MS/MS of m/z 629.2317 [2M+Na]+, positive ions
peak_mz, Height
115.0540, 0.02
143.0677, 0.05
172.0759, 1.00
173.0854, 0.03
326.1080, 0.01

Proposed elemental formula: C15H17N3O4. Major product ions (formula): 172.0759 C11H10NO+. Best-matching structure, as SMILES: CC(OC(=O)c1ccc(N2CC=CC2)cc1)C(=O)NC(N)=O. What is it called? 1-(carbamoylamino)-1-oxopropan-2-yl 4-(2,5-dihydro-1H-pyrrol-1-yl)benzoate. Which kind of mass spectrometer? Bruker timsTOF Pro 2. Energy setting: 60 eV. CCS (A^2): 242.4.
